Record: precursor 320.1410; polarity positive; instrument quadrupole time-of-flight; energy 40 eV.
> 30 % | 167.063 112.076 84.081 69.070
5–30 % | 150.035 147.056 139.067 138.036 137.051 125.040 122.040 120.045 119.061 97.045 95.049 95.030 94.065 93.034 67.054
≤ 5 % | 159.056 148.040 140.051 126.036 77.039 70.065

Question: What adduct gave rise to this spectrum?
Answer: [M+H]+
Question: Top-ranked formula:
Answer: C16H18FN3O3
Question: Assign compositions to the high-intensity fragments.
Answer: 167.063 C8H8FN2O+, 112.076 C6H10NO+, 84.081 C5H10N+, 69.070 C5H9+, 67.054 C5H7+
Question: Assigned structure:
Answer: O=C1CCCCC(Cc2nc(COc3ccccc3F)no2)N1
